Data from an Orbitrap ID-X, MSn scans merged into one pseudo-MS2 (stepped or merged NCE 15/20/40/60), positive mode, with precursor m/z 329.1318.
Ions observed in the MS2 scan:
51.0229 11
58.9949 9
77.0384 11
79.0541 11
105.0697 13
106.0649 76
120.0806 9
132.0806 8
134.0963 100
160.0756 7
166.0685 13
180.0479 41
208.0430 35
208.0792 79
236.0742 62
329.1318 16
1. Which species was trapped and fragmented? [M+H]+
2. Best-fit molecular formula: C18H20N2O2S
3. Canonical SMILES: Cc1ccc(NC(=O)CSCC(=O)Nc2ccccc2)c(C)c1
